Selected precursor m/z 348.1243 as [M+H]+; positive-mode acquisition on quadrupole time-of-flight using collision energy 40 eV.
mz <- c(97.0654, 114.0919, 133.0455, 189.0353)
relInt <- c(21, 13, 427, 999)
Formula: C18H18FNO5
Fragments: 189.0353 C11H6FO2+, 133.0455 C9H6F+
Smiles: O=C(NC(C(=O)O)C1CCCOC1)c1ccc(-c2ccc(F)cc2)o1
Name: 2-{[5-(4-fluorophenyl)furan-2-yl]formamido}-2-(oxan-3-yl)acetic acid
